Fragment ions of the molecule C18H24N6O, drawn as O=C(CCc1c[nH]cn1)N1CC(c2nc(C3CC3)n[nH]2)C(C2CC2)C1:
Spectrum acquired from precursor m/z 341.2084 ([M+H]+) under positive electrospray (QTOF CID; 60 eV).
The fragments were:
81.046 100 C4H5N2+
95.061 48 C5H7N2+
123.056 16 C6H7N2O+
148.087 13 C8H10N3+
190.134 13 C11H16N3+
136.088 10 C7H10N3+
160.087 9 C9H10N3+
110.072 8 C5H8N3+
68.051 6 C4H6N+
174.103 5 C10H12N3+
123.079 5 C8H11O+
162.103 4 C9H12N3+
122.072 4 C6H8N3+
110.097 4 C7H12N+
176.119 2 C10H14N3+
CCS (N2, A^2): 192.6
